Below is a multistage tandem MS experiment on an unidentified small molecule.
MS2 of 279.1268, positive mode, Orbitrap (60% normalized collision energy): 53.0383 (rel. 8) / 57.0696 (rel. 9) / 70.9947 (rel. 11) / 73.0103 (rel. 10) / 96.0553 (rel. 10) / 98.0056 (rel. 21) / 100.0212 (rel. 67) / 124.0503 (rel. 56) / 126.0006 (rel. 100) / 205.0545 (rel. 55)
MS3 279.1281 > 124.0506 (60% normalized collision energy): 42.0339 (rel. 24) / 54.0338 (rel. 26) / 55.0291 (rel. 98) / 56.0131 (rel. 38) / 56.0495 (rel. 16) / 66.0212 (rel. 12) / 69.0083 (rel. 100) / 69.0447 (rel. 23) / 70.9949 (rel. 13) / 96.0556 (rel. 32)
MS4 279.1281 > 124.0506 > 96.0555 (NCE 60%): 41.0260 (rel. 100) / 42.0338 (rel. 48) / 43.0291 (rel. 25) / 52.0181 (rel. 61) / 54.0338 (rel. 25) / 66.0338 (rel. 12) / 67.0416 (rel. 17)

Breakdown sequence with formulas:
C13H19N4OS+ -(C8H13NS)-> C5H6N3O+ -(CO)-> C4H6N3+
ADDUCT	[M+H]+
FORMULA	C13H18N4OS
SMILES	c1c(NC(=O)c2scnc2C)nn(C(C)CC)c1C
